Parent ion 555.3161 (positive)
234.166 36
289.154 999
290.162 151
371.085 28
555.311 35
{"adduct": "[2M+Na]+", "neutral_mass": "266.1630", "formula": "C14H22N2O3", "instrument": "Bruker timsTOF Pro 2", "collision_energy": "20/40/60 eV combined", "ccs": "224.7"}
